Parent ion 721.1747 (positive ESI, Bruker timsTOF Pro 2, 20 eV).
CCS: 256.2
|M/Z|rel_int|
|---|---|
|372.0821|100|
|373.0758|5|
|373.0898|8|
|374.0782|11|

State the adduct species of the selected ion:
[2M+Na]+
Elemental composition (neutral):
C16H19N3O2S2
